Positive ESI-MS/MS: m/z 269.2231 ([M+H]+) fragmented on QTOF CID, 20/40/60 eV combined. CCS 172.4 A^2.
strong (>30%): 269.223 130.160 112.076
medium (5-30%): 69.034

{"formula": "C15H28N2O2", "smiles": "C(CC)CN(CCCC)C(=O)C1CC(C)CC(=O)N1"}
